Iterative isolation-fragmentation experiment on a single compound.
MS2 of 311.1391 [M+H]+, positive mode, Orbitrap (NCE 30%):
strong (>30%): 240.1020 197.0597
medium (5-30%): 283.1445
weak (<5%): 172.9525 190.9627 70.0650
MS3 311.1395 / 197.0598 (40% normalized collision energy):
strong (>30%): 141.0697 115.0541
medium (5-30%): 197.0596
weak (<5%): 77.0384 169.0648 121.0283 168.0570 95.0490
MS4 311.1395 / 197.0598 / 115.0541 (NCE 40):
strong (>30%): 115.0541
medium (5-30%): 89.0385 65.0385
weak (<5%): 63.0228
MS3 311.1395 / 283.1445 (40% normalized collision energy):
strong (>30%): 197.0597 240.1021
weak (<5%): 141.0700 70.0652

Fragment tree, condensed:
C18H19N2O3+, minus C5H10N2O gives C13H9O2+
C18H19N2O3+, minus CO gives C17H19N2O2+
Formula	C18H18N2O3
Smiles	CC1C(=O)NCCN1C(=O)c1ccc(Oc2ccccc2)cc1
